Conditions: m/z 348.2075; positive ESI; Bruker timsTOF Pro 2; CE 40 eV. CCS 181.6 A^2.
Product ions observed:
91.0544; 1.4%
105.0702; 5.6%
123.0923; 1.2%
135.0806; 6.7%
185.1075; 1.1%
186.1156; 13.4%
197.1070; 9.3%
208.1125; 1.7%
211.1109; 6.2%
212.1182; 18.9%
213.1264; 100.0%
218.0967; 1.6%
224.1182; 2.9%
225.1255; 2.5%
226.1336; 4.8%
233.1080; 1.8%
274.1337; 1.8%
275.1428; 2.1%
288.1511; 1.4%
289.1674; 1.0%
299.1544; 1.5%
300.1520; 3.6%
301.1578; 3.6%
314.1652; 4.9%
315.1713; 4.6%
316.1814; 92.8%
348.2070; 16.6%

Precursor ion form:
[M+H]+
Predicted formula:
C22H25N3O
Characteristic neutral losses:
CH4O (methanol) to 316.1814
Structure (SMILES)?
COCc1ccc(CNc2cccc(-c3cn4c(n3)CCCC4)c2)cc1
Name:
3-{5H,6H,7H,8H-imidazo[1,2-a]pyridin-2-yl}-N-{[4-(methoxymethyl)phenyl]methyl}aniline
